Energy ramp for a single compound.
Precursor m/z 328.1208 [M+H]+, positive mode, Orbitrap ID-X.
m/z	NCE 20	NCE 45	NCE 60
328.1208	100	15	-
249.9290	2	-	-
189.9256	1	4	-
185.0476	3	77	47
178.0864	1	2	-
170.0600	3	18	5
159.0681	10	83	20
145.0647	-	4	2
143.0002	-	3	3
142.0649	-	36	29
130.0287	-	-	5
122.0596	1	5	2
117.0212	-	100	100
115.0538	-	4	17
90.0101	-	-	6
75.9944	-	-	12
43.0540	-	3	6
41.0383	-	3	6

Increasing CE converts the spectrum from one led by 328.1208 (C18H19ClN3O+) to one led by 117.0212 (C4H6ClN2+).
- Major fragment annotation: 185.0476 C8H10ClN2O+, 170.0600 C11H8NO+, 159.0681 C7H12ClN2+, 142.0649 C10H8N+, 117.0212 C4H6ClN2+
- What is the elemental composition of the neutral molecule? C18H18ClN3O
- Propose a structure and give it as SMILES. CCCc1nn(C)c(C(=O)Nc2cccc3ccccc23)c1Cl
